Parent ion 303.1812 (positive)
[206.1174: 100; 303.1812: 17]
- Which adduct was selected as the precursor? [M+H]+
- Monoisotopic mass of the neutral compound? 302.1743
- What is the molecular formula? C16H22N4O2
- Fragmentation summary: 206.1174 C12H16NO2+
- Can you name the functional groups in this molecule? methoxy; tertiary amine; benzene ring
- Suggested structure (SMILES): COc1cc2c(cc1OC)CN(Cc1nnc(C)n1C)CC2
- Which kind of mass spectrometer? Orbitrap ID-X
- CE: NCE 20
